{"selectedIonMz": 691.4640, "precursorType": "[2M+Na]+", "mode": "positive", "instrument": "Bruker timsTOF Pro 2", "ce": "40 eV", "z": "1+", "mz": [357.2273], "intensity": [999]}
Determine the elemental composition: C18H30N4O2
